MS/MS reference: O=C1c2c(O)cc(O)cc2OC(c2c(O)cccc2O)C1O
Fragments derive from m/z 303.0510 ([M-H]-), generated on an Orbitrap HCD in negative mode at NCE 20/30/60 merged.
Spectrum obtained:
125.024 / 999 [C6H5O3-]; 303.050 / 348 [C15H11O7-]; 177.019 / 344 [C9H5O4-]; 57.034 / 338;
123.045 / 124 [C7H7O2-]; 149.024 / 121 [C8H5O3-]; 121.029 / 94 [C7H5O2-]; 217.050 / 87 [C12H9O4-];
83.014 / 44; 285.039 / 37 [C15H9O6-]; 151.004 / 35 [C7H3O4-]; 175.040 / 33;
133.029 / 32 [C8H5O2-]; 193.050 / 30; 165.055 / 29 [C9H9O3-]; 65.003 / 28
